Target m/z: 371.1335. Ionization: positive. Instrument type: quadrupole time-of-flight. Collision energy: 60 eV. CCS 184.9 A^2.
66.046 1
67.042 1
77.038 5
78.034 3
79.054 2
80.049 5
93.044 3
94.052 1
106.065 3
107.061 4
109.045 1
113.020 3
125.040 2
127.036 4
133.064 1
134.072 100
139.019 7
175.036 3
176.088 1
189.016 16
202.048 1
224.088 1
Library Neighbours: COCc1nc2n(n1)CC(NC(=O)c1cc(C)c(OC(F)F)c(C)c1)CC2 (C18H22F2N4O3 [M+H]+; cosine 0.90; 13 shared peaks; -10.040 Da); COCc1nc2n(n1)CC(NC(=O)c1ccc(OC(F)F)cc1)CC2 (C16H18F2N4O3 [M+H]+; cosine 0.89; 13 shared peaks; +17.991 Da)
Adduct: [M+H]+
Neutral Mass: 370.1253
Candidate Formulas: C20H25Cl2FO (-1.1 ppm), C13H19ClN8O3 (-1.7 ppm), C16H17F3N4O3 (+2.6 ppm), C11H24ClN6O4P (-6.2 ppm); 112 CHNOPSFCl formulas within 10 ppm
Formula: C16H17F3N4O3
Smiles: FC(F)Oc1ccc(F)c(C(=O)NC2CCc3nc(COC)nn3C2)c1
Name: 5-(difluoromethoxy)-2-fluoro-N-[2-(methoxymethyl)-5H,6H,7H,8H-[1,2,4]triazolo[1,5-a]pyridin-6-yl]benzamide
